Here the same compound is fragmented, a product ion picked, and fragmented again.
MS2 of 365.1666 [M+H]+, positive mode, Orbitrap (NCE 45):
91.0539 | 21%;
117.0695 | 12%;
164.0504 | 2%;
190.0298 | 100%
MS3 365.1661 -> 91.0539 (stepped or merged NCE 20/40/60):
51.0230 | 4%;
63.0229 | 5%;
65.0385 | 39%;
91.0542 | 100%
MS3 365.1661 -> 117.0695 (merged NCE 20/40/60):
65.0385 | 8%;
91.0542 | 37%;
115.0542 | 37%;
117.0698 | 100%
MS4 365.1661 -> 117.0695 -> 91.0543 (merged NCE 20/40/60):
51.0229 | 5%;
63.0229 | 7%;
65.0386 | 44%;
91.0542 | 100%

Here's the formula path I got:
C22H22FN2O2+ -(C15H15FN2O2)-> C7H7+
C22H22FN2O2+ -(C13H13FN2O2)-> C9H9+ -(C2H2)-> C7H7+
FORMULA	C22H21FN2O2
SMILES	CC1C(Cc2ccccc2)CCN1C(=O)c1cc(F)c2[nH]c(=O)ccc2c1
